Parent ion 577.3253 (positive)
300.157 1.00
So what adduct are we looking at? [2M+Na]+
Exact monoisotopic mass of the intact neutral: 277.1678
Formula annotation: C16H23NO3
Annotate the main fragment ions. 300.157 C16H23NNaO3+
Instrument: Bruker timsTOF Pro 2
CE: 60 eV
Collision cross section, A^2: 242.2
